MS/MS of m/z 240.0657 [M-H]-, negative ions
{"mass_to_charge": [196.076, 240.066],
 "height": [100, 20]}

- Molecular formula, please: C14H11NO3
- How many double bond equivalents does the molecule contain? 10
- Molecular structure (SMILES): O=C(O)c1cncc(-c2ccc3c(c2)CCO3)c1
- MS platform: Orbitrap ID-X
- Energy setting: NCE 20
